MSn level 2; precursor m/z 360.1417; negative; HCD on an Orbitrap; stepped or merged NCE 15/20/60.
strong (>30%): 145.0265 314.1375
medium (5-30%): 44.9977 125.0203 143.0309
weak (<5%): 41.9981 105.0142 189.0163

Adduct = [M+HCOO]-
Fragments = 314.1375 C16H19F3NO2-; 145.0265 C7H4F3-; 125.0203 C7H3F2-; 105.0142 C7H2F-
Formula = C16H20F3NO2
Groups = amide, benzene ring, aryl fluoride
Smiles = CC(C)(NC(=O)c1ccc(C(F)F)c(F)c1)C1CCOCC1
